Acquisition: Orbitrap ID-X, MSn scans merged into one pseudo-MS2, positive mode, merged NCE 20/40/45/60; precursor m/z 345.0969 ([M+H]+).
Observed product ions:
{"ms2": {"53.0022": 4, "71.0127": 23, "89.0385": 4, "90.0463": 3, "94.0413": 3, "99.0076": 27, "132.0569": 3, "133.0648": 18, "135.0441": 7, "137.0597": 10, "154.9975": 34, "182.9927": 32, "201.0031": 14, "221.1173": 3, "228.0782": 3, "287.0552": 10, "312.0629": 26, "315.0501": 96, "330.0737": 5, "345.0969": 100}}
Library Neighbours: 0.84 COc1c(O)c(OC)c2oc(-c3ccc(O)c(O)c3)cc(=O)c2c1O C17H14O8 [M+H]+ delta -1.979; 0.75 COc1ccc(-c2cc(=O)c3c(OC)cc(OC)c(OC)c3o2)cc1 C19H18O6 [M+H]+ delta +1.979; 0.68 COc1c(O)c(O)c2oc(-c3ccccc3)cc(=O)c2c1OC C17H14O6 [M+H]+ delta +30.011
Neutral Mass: 344.0896
Candidate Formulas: C18H16O7 (+0.1 ppm), C16H16ClF3N2O (-2.0 ppm), C10H22FN4O2PS2 (-2.8 ppm), C12H17F4N2O3P (-4.8 ppm); 49 CHNOPSFCl formulas within 5 ppm
Formula: C18H16O7
Precursor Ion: C18H17O7+
Fragments: 330.0737 C17H14O7+; 315.0501 C16H11O7+; 312.0629 C17H12O6+; 287.0552 C15H11O6+; 89.0385 C7H5+
Class: Flavonoids / O-methylated flavonoids
Np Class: Shikimates and Phenylpropanoids > Flavonoids > Flavones
Smiles: COc1ccc(-c2cc(=O)c3c(O)c(OC)c(O)c(OC)c3o2)cc1
Name: Nevadensin
